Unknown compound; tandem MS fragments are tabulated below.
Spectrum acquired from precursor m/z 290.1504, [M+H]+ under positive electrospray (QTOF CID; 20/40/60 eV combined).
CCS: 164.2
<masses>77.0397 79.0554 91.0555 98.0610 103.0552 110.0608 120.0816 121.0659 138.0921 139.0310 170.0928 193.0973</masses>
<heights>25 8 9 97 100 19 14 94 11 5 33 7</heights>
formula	C15H19N3O3
smiles	N(C(=O)NCc1c(C)noc1C)C(CO)c1ccccc1
